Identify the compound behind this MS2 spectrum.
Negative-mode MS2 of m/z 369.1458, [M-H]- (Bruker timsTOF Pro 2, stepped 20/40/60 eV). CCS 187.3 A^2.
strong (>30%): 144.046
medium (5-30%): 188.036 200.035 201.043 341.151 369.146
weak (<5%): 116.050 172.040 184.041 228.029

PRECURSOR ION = C20H21N2O5-
FRAGMENTS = 341.151 C19H21N2O4-, 201.043 C11H7NO3-, 200.035 C11H6NO3-, 188.036 C10H6NO3-, 144.046 C9H6NO-
FORMULA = C20H22N2O5
GROUPS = ester; amide; benzene ring; pyridine; morpholine
SMILES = O=C(OCC(=O)N1CCOC2CCCCC21)c1cc2ccccc2c(=O)[nH]1
